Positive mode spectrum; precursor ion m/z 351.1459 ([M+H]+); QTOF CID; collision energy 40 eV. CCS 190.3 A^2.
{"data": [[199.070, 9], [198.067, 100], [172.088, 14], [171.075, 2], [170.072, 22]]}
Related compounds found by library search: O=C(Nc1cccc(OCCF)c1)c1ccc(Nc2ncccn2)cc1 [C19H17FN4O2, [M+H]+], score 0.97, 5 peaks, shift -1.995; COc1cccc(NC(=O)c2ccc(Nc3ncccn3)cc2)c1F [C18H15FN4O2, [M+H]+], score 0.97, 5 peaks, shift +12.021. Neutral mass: 350.1379. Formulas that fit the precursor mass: C8H21ClF2N8O3 (-2.0 ppm), C19H18N4O3 (+2.1 ppm), C19H23FO3S (+9.8 ppm); 74 CHNOPSFCl formulas within 10 ppm. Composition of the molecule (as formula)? C19H18N4O3. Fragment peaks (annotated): 198.067 C11H8N3O+, 172.088 C10H10N3+, 170.072 C10H8N3+. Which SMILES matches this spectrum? O=C(Nc1cccc(OCCO)c1)c1ccc(Nc2ncccn2)cc1.
